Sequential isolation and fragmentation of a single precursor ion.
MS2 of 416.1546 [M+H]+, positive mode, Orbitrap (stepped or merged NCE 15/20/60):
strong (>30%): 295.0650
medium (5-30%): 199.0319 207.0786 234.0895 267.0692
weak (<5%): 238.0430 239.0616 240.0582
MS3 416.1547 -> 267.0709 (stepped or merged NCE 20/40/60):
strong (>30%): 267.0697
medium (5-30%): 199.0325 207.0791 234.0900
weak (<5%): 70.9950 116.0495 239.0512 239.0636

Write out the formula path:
C23H22N5OS+ -(C9H11NO)-> C14H11N4S+
Q: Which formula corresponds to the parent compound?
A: C23H21N5OS
Q: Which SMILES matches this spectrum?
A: Cc1ccc(NC(=O)CSc2ccc(-c3ccc(-n4cccn4)cc3)nn2)c(C)c1
